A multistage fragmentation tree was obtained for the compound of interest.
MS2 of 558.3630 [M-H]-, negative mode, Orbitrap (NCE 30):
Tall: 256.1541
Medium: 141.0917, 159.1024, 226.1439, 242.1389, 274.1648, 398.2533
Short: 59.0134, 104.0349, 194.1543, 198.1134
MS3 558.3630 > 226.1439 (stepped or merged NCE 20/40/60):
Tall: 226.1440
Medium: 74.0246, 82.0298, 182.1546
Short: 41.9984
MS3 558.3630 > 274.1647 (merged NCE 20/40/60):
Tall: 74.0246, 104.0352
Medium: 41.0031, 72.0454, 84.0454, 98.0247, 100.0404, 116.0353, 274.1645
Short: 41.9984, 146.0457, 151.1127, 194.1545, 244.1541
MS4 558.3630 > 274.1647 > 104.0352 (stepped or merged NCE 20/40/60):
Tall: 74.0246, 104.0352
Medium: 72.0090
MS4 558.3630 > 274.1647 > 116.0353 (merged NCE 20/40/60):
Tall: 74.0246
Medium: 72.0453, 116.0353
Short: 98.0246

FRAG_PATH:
C29H52NO9- -(C17H32O6)-> C12H20NO3-
C29H52NO9- -(C16H28O4)-> C13H24NO5- -(C10H18O2)-> C3H6NO3-
C29H52NO9- -(C16H28O4)-> C13H24NO5- -(C9H18O2)-> C4H6NO3-
MolecularFormula:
C29H53NO9
Which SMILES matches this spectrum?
CC(C)CCCCC(CC(=O)NC(CO)C(=O)O)OC(=O)CC(CCC(C)C)OC(=O)CC(O)CCC(C)C
